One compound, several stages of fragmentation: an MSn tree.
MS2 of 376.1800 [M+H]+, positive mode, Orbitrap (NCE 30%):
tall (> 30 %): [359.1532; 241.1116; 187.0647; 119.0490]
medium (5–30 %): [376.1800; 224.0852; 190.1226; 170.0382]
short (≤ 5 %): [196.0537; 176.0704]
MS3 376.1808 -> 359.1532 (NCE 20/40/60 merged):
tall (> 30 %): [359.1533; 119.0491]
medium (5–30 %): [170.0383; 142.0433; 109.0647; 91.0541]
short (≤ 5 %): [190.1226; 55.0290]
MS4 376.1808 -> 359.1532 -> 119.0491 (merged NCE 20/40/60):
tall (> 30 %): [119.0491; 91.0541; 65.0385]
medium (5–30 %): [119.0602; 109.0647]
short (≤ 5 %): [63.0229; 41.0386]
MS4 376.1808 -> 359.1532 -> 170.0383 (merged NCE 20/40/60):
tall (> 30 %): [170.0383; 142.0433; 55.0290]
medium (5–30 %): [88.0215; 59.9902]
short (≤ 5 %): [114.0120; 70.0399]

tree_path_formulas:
C18H26N5O2S+ -(H3N)-> C18H23N4O2S+ -(C10H16N4OS)-> C8H7O+
C18H26N5O2S+ -(H3N)-> C18H23N4O2S+ -(C12H15NO)-> C6H8N3OS+
formula: C18H25N5O2S
smiles: CCn1c(SCC(N)=O)nnc1C(NC(=O)c1cccc(C)c1)C(C)C
name: N-(1-{5-[(2-amino-2-oxoethyl)sulfanyl]-4-ethyl-4H-1,2,4-triazol-3-yl}-2-methylpropyl)-3-methylbenzamide
